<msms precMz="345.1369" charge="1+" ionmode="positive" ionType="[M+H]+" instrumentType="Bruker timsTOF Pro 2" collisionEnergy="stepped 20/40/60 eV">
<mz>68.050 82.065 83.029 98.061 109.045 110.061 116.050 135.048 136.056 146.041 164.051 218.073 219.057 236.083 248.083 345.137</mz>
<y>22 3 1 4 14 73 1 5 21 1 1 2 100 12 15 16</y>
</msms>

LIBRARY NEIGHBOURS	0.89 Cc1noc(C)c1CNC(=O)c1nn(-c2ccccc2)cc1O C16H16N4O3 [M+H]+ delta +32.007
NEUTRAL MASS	344.1285
CANDIDATE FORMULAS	C11H23Cl2FN6O (+0.5 ppm), C13H25FO7S (-2.6 ppm), C17H17FN4O3 (+3.4 ppm), C14H21FN4O3S (-6.4 ppm), C10H14F2N10O2 (+7.8 ppm); 71 CHNOPSFCl formulas within 10 ppm
FORMULA	C17H17FN4O3
FRAGMENTS	248.083 C12H11FN3O2+, 236.083 C11H11FN3O2+, 219.057 C11H8FN2O2+, 110.061 C6H8NO+, 109.045 C7H6F+, 98.061 C5H8NO+, 82.065 C5H8N+, 68.050 C4H6N+
SMILES	Cc1cc(F)ccc1-n1cc(O)c(C(=O)NCc2c(C)noc2C)n1
